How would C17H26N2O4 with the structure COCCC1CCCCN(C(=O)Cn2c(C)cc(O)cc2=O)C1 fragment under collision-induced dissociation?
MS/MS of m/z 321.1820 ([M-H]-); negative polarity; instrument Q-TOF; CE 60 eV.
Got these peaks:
# Big peaks, above 30% of base peak
94.0297, 136.0407
# Mid-size peaks, 5-30%
65.9987, 92.0509, 95.0138, 96.0446, 108.0453, 108.0571, 120.0452, 122.0240, 149.0129, 164.0348
# Small peaks, below 5%
93.0353, 109.0285, 121.0159
CCS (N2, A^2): 186.2
